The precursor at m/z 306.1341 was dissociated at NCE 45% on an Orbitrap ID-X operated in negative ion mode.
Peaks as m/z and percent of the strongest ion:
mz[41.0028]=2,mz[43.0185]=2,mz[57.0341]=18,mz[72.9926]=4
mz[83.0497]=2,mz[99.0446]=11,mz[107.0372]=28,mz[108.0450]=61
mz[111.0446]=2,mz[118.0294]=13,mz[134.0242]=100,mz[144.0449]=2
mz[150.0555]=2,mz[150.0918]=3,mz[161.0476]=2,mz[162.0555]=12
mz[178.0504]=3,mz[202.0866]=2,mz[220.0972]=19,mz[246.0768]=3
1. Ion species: [M-H]-
2. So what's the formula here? C16H21NO5
3. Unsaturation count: 7
4. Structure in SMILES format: C1(C(=O)Nc2ccccc2OCCC)CC(C)C(C(=O)O)O1
5. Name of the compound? rac-(2R,3R,5R)-3-methyl-5-[(2-propoxyphenyl)carbamoyl]oxolane-2-carboxylic acid
